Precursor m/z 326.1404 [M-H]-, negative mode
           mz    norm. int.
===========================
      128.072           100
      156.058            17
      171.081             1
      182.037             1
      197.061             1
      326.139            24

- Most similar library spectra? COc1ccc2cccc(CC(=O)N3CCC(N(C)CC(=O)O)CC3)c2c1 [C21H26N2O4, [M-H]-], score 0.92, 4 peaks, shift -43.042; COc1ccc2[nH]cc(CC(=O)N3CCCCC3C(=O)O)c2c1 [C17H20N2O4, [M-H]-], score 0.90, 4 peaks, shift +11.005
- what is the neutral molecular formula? C19H21NO4
- Assign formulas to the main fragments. 156.058 C11H8O-; 128.072 C6H10NO2-
- Determine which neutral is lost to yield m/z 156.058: C8H12NO3
- Which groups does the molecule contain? carboxylic acid; amide; methoxy; benzene ring; pyrrolidine
- Assigned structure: COc1ccc2cccc(CC(=O)N3CCC(C)(C(=O)O)C3)c2c1
- Which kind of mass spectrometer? Bruker timsTOF Pro 2
- Which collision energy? 20/40/60 eV combined
- Collision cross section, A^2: 176.2
